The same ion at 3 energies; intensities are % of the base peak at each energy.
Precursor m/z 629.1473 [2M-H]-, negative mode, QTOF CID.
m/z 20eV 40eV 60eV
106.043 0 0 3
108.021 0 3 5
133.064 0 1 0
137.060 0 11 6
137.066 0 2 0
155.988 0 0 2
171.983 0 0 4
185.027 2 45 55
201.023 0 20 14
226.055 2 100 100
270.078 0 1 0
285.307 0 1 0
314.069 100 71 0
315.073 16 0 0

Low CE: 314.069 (C13H16NO6S-) most intense. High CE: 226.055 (C10H12NO3S-) most intense.
1. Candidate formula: C13H17NO6S
2. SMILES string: c1cc(OCC)ccc1S(=O)(=O)N1CCOCC1C(=O)O
